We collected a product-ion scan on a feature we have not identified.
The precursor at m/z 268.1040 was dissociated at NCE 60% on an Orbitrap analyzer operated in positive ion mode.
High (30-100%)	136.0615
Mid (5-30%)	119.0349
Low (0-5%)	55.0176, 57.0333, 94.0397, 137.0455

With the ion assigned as [M+H]+, the free molecule has mass 268.1040 - 1.0073 = 267.0967.
Formula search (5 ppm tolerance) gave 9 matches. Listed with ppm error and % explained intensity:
C10H13N5O4 -0.1 ppm, 100%
C8H15F2N5OS +0.7 ppm, 5%
C10H21NO3S2 +1.6 ppm, 6%
C11H14FN5S +5.0 ppm, 94%
m/z 57.0333 is explained by C10H13N5O4 as C3H5O+; no subformula of C11H14FN5S matches it.
Scoring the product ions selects C10H13N5O4 (mass error -0.1 ppm, RDBE 7).
Annotated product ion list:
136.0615 C5H6N5+, loss of an anhydropentose (C5H8O4); protonated adenine
119.0349 C5H3N4+, loss of C5H11NO4
All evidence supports C10H13N5O4 with the connectivity Nc1ncnc2c1ncn2C1OC(CO)C(O)C1O.
Compound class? Nucleosides, nucleotides, and analogues / Purine nucleosides
